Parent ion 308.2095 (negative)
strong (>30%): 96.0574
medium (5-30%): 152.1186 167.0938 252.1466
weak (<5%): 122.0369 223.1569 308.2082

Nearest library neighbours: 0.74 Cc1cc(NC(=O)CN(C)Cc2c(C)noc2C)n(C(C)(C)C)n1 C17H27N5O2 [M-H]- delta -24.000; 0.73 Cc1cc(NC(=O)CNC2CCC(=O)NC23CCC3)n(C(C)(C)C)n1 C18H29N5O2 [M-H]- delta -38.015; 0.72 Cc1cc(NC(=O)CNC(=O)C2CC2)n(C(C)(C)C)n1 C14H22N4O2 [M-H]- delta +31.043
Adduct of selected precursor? [M-H]-
Mass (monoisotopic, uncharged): 309.2165
Molecular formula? C15H27N5O2
State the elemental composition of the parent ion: C15H26N5O2-
Q: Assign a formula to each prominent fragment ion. 252.1466 C11H18N5O2-; 167.0938 C7H11N4O-; 152.1186 C8H14N3-; 122.0369 C5H4N3O-; 96.0574 C4H6N3-
Which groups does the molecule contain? amide, alcohol, secondary amine, tertiary amine, pyrrolidine, pyrazole
Suggested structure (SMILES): Cc1cc(NC(=O)CN(C)C2CNCC2O)n(C(C)(C)C)n1
Which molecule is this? N-(1-tert-butyl-3-methyl-1H-pyrazol-5-yl)-2-{[(3S,4S)-4-hydroxypyrrolidin-3-yl](methyl)amino}acetamide
Which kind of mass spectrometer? Bruker timsTOF Pro 2
Energy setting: 40 eV
Collision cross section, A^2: 181.2
